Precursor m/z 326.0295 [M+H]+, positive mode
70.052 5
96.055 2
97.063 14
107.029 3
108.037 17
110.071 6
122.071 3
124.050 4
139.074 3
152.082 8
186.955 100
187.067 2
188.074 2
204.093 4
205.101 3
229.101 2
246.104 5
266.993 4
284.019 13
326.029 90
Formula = C13H13BrFN3O
Fragments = 284.019 C11H12BrFN3+; 186.955 C7H5BrF+; 152.082 C7H10N3O+; 108.037 C7H5F+; 97.063 C4H7N3+
Neutral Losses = C2H2O (ketene) to 284.019
Smiles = CC(=O)N(Cc1cc(F)ccc1Br)c1cnn(C)c1
Instrument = Orbitrap ID-X
Collision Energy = merged NCE 20/30/60
